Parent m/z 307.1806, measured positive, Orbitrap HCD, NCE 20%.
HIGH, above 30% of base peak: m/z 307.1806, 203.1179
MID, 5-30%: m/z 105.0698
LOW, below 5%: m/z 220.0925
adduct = [M+H]+
neutral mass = 306.1732
formula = C20H22N2O
smiles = CCCCc1nc2ccccc2c(=O)n1CCc1ccccc1
